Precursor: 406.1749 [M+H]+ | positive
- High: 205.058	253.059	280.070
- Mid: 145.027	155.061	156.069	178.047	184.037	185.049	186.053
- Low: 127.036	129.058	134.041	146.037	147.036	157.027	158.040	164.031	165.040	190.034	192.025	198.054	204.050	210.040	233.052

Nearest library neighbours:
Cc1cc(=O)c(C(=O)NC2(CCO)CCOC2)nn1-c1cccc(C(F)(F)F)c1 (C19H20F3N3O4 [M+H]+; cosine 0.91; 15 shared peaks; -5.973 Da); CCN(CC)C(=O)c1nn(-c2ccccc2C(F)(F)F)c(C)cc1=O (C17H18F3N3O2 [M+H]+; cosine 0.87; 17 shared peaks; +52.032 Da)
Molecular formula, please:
C21H22F3N3O2
Elemental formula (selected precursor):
C21H23F3N3O2+
Assigned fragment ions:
280.070 C13H9F3N3O+, 253.059 C12H8F3N2O+, 205.058 C11H7F2N2+
RDBE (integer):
11
Connectivity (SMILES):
C=CCN(C(=O)c1nn(-c2ccccc2C(F)(F)F)c(C)cc1=O)C1CCCC1
MS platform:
Bruker timsTOF Pro 2
Which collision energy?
60 eV
Collision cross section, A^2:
185.9
